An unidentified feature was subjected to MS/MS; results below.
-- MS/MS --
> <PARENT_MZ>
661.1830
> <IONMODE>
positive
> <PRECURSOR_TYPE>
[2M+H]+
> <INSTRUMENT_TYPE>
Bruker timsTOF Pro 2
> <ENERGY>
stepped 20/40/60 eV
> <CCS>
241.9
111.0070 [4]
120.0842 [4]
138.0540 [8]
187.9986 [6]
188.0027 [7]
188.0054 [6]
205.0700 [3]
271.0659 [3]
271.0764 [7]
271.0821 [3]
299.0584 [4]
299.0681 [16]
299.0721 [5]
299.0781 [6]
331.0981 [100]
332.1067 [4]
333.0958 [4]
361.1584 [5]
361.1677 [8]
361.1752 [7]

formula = C13H18N2O6S
smiles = CNS(=O)(=O)c1ccc(C(=O)N2CC(C)C(C(=O)OC)C2)o1
